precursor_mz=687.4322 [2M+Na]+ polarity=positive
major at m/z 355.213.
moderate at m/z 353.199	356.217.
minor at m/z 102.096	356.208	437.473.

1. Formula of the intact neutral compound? C18H28N4O2
2. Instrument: Bruker timsTOF Pro 2
3. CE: 60 eV
4. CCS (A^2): 262.8
